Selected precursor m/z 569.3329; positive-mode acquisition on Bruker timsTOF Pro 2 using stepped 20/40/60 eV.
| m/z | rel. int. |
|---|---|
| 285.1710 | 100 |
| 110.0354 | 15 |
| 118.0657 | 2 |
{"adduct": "[2M+H]+", "formula": "C16H20N4O", "fragments": "285.1710 C16H21N4O+; 110.0354 C4H4N3O+", "smiles": "Cn1ncc(C(=O)N2CC(C(C)(C)C)c3ccccc32)n1"}
